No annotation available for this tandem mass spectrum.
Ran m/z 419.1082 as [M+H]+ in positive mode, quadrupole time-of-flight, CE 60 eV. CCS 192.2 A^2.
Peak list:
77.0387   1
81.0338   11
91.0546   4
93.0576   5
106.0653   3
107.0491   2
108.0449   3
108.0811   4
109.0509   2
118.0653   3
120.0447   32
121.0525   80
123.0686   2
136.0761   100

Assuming [M+H]+, subtracting the adduct gives 419.1082 - 1.0073 = 418.1009 Da for the neutral.
Of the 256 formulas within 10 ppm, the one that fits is C20H19FN2O5S (+2.5 ppm, RDBE 12).
So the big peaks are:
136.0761 C8H10NO+, loss of C12H10FNO4S
121.0525 C7H7NO+, loss of C13H13FNO4S
120.0447 C7H6NO+, loss of C13H14FNO4S
93.0576 C6H7N+, loss of C14H13FNO5S
81.0338 C5H5O+, loss of C15H15FN2O4S
Substructures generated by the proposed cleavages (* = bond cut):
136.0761 *CN(*)c1ccccc1OC
121.0525 *N(*)c1ccccc1OC
120.0447 *N(*)c1ccccc1OC
81.0338 *Cc1ccco1
The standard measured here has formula C20H19FN2O5S and structure COc1ccccc1N(CC(=O)NCc1ccco1)S(=O)(=O)c1ccc(F)cc1.
